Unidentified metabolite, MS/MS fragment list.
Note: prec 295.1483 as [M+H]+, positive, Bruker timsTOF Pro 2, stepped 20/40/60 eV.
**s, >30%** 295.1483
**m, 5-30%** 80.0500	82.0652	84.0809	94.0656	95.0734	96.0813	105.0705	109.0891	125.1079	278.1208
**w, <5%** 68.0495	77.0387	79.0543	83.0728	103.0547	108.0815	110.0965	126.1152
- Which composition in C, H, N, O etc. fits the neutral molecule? C15H22N2O2S
- What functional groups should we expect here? secondary amine, sulfonamide, benzene ring, piperidine, pyrrolidine
- Title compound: (4aS,7aS)-1-(2-ethylbenzenesulfonyl)-octahydro-1H-pyrrolo[3,4-b]pyridine
- Molecular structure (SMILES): CCc1ccccc1S(=O)(=O)N1CCCC2CNCC21
